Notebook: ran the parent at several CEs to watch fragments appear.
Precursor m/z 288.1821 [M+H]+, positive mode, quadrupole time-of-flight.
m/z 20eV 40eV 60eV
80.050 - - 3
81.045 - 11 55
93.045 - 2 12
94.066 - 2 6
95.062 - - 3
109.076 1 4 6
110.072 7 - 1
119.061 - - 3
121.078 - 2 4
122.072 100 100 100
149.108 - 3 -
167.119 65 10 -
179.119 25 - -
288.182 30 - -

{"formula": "C15H21N5O", "smiles": "N(CC1CCOC1c1cnn(CC)c1)c1ccnc(C)n1"}
